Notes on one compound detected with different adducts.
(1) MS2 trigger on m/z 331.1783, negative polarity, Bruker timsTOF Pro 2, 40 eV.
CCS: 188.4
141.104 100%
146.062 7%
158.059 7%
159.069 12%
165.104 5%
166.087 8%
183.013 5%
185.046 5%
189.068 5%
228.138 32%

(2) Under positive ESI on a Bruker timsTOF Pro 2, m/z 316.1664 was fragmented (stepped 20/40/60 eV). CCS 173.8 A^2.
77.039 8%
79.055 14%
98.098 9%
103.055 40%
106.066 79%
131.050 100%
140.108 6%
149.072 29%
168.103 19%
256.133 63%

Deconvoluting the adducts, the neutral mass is 332.1856 from 331.1783 as [M-H]-; 332.1857 from 316.1664 as [M+H-NH3]+.
From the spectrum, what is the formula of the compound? C17H24N4O3
Which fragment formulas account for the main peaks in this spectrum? from the [M+H-NH3]+ precursor, 256.133 C16H18NO2+; 149.072 C8H9N2O+; 131.050 C9H7O+; 106.066 C7H8N+; 103.055 C8H7+
Any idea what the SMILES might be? NC(=O)CN(C(=O)CC(NC(N)=O)c1ccccc1)C1CCCC1
